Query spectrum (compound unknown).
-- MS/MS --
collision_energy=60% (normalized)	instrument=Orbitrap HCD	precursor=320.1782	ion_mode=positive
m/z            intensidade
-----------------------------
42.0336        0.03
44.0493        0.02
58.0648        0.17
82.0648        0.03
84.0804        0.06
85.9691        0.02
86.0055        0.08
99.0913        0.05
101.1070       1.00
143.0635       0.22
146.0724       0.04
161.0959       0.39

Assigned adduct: [M+H]+. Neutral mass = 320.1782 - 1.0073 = 319.1709 Da.
Candidates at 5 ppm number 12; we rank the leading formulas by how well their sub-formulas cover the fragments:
C17H25N3OS -2.9 ppm, 100%
C17H22FN3O2 +4.1 ppm, 85%
C8H24F2N7O2P +3.8 ppm, 84%
C17H25N3OS accounts for m/z 143.0635 as C6H11N2S+, something the runner-up C17H22FN3O2 cannot do.
Most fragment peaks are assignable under C17H25N3OS, so it is kept (-2.9 ppm, RDBE 7).
Taking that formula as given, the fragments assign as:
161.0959 C11H13O+, loss of C6H13N3S
143.0635 C6H11N2S+, loss of C11H15NO
101.1070 C5H13N2+, loss of C12H13NOS
99.0913 C5H11N2+, loss of C12H15NOS
86.0055 C3H4NS+, loss of C14H22N2O
84.0804 C5H10N+, loss of C12H16N2OS
58.0648 C3H8N+, loss of C14H18N2OS
The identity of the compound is C1CN(C)CCN1C(=S)NC(=O)c1ccc(C(C)(C)C)cc1, formula C17H25N3OS.
